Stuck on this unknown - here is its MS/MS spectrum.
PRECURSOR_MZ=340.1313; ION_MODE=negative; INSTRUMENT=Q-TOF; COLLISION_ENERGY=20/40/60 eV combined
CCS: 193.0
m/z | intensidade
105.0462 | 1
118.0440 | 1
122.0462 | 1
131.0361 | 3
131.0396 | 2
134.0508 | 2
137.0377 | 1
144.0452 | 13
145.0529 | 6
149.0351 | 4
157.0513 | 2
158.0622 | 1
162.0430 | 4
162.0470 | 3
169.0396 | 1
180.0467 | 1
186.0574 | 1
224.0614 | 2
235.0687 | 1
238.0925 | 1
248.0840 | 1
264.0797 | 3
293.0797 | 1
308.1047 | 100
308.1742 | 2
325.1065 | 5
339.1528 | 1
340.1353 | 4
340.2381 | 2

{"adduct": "[M-H]-", "neutral_mass": "341.1376", "fragments": "325.1065 C17H15N3O4-; 308.1047 C17H14N3O3-; 149.0351 C7H5N2O2-; 145.0529 C9H7NO-; 144.0452 C9H6NO-", "formula": "C18H19N3O4", "rdbe": "11", "groups": "ester; amide; methoxy; benzene ring; indole", "smiles": "COC(=O)c1[nH]c(C)cc1NC(=O)Cc1c[nH]c2ccc(OC)cc12"}
